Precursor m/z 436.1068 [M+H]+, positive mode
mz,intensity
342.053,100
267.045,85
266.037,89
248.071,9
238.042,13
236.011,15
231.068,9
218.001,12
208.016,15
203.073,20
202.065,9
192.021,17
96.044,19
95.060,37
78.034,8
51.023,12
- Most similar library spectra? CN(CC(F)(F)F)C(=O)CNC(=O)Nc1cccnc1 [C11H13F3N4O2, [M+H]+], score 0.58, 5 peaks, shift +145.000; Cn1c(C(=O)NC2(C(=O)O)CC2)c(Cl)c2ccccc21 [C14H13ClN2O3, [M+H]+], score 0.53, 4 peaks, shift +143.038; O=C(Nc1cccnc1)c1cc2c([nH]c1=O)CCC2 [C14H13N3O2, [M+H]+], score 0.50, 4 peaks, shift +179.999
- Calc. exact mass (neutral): 435.0986
- Proposed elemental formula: C23H18ClN3O4
- Label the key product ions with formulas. 342.053 C18H13ClNO4+; 266.037 C16H9ClNO+; 95.060 C5H7N2+
- SMILES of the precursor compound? O(CC(=O)O)c1ccccc1C(Nc1ccccn1)c1cc(Cl)c2cccnc2c1O
- Compound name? Mcl1-IN-1
- Which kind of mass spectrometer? Orbitrap ID-X, MSn scans merged into one pseudo-MS2
- CE: stepped or merged NCE 15/20/40/60
